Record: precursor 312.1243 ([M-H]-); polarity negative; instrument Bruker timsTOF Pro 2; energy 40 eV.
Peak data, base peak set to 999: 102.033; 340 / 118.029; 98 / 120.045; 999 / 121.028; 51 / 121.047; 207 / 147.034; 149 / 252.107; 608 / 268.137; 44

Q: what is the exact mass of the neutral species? 313.1314. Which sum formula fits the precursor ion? C18H18NO4-. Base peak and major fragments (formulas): 252.107 C16H14NO2-; 147.034 C8H5NO2-; 120.045 C7H6NO-. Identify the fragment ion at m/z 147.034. C8H5NO2-. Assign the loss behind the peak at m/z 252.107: C2H4O2. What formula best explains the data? C18H19NO4. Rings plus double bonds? 10. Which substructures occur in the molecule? carboxylic acid; amide; methoxy; benzene ring. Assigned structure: COc1ccc(C(NC(=O)c2cc(C)ccc2C)C(=O)O)cc1.
